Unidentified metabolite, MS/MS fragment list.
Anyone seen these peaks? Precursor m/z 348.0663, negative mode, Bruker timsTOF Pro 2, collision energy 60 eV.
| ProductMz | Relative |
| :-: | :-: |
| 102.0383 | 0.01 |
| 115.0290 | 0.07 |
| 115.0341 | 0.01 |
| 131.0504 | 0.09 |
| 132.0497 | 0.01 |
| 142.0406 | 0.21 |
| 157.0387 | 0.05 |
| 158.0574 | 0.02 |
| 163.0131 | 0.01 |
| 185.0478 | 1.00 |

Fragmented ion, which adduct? [M-H]-
exact_mass_neutral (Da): 349.0730
Which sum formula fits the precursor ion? C18H11ClN5O-
Which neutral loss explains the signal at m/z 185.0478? C9H6ClN
What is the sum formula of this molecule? C18H12ClN5O
Functional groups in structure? amide; benzene ring; pyridine; aryl chloride
Structure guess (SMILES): O=C(Nc1cccc(-c2nnc[nH]2)c1)c1ccc(Cl)c2cccnc12
Substance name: 5-chloro-N-[3-(4H-1,2,4-triazol-3-yl)phenyl]quinoline-8-carboxamide
